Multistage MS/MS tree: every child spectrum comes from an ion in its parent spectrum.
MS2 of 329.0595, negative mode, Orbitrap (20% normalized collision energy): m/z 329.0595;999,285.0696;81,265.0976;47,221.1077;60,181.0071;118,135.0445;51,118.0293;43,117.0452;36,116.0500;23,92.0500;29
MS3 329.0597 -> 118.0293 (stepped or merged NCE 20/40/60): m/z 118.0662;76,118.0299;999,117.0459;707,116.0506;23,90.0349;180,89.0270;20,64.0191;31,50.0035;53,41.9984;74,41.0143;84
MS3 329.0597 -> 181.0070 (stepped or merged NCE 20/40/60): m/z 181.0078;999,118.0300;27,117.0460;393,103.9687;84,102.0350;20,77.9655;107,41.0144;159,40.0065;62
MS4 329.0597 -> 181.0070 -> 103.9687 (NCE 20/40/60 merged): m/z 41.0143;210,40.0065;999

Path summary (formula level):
C16H13N2O4S- -(C9H8O2)-> C7H5N2O2S-
{"adduct": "[M-H]-", "formula": "C16H14N2O4S", "smiles": "N#Cc1ccccc1S(=O)(=O)NCCc1cccc(C(=O)O)c1"}
